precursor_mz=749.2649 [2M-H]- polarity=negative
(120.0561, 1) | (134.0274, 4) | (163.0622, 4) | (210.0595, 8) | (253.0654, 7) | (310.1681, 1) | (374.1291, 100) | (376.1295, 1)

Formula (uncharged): C17H21N5O3S
Fragmentation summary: 374.1291 C17H20N5O3S-, 253.0654 C11H13N2O3S-, 210.0595 C10H12NO2S-, 134.0274 C4H8NO2S-
Which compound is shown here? 3-[(cyclopropylmethyl)sulfamoyl]-N-{5H,6H,7H,8H-[1,2,4]triazolo[1,5-a]pyridin-6-yl}benzamide
Proposed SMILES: C1C(NC(=O)c2cccc(S(=O)(=O)NCC3CC3)c2)CCc2ncnn21
MS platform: Bruker timsTOF Pro 2
Energy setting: 60 eV
CCS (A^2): 265.5
